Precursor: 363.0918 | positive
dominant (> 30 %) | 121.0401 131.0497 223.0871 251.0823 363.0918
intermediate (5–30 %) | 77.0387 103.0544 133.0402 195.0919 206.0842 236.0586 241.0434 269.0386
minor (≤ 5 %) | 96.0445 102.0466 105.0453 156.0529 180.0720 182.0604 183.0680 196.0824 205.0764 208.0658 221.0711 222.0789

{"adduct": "[M+H]+", "neutral_mass": "362.0837", "formula": "C19H14N4O2S", "fragments": "251.0823 C15H11N2O2+, 131.0497 C9H7O+, 121.0401 C6H5N2O+", "diagnostic_ions": "77.0387 = phenyl", "smiles": "O=C(Nc1ccncc1)c1oc2ccccc2c1CSc1ncccn1", "instrument": "Bruker timsTOF Pro 2", "collision_energy": "20/40/60 eV combined", "ccs": "191.8"}
